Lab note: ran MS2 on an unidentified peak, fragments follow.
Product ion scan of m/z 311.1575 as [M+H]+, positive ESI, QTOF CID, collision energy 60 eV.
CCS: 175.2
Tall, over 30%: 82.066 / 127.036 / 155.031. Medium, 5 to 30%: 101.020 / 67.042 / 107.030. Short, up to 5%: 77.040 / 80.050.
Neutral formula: C16H20F2N2O2. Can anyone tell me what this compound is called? 9-(2,5-difluoro-4-methylbenzoyl)-7-methyl-6-oxa-2,9-diazaspiro[4.5]decane. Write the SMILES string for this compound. Cc1cc(F)c(C(=O)N2CC(C)OC3(CCNC3)C2)cc1F.
